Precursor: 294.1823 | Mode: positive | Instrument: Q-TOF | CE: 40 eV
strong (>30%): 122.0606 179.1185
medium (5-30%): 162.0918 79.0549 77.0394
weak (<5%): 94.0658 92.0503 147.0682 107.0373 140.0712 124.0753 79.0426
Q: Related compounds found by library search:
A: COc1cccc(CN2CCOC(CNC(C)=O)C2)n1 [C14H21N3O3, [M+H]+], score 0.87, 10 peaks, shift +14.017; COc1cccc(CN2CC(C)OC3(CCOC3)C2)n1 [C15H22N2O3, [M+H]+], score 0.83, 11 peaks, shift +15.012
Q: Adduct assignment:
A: [M+H]+
Q: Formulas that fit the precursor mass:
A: C12H24FN3O4 (-0.2 ppm), C15H23N3O3 (+3.7 ppm), C10H24ClN7O (+6.6 ppm), C12H27N3O3S (-7.8 ppm), C10H21F2N7O (-8.7 ppm); 14 CHNOPSFCl formulas within 10 ppm
Q: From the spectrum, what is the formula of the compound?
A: C15H23N3O3
Q: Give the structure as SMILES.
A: CCC(NCc1cccc(OC)n1)C(=O)N1CCOCC1
Q: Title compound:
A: 2-{[(6-methoxypyridin-2-yl)methyl]amino}-1-(morpholin-4-yl)butan-1-one
